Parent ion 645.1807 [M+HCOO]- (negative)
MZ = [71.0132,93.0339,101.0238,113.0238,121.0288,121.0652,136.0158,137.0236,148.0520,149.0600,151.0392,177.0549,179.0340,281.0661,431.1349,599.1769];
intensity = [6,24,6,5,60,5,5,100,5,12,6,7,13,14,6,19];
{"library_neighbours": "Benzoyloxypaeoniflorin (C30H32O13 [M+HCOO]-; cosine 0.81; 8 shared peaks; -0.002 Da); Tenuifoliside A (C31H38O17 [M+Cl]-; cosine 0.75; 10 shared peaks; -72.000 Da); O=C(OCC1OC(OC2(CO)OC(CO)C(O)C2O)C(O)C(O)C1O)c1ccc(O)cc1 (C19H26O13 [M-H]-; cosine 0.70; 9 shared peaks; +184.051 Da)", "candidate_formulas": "C26H31ClF6N2O5 (-0.1 ppm), C30H31F3N4O2S2 (-2.6 ppm), C30H32O13 (-3.0 ppm), C36H26F2N4OS (+4.9 ppm); 420 CHNOPSFCl formulas within 5 ppm", "formula": "C30H32O13", "rdbe": "15", "class": "Lipids and lipid-like molecules / Prenol lipids", "smiles": "CC12CC3(O)OC(O1)C1(COC(=O)c4ccccc4)C3CC21OC1OC(COC(=O)c2ccc(O)cc2)C(O)C(O)C1O", "name": "mudanpioside C", "reported_from": "Paeonia suffruticosa, Paeonia lactiflora", "instrument": "Orbitrap ID-X, MSn scans merged into one pseudo-MS2", "collision_energy": "merged NCE 15/20/40/60"}
